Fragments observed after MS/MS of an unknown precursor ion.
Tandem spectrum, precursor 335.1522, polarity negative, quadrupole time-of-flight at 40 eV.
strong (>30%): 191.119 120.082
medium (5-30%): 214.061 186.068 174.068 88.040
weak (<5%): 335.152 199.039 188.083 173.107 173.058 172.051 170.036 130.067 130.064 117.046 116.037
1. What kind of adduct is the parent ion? [M-H]-
2. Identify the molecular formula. C19H20N4O2
3. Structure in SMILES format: CCc1ccccc1NC(=O)CN(C)C(=O)c1ccc2[nH]cnc2c1
4. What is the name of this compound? 2-[1-(1H-1,3-benzodiazol-5-yl)-N-methylformamido]-N-(2-ethylphenyl)acetamide
